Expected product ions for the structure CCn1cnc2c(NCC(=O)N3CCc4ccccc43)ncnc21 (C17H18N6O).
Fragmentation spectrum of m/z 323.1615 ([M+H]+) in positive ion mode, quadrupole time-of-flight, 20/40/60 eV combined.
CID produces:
94.0407 2
119.0357 11
121.0519 7
148.0625 51
176.0940 100
204.0886 67
323.1621 7
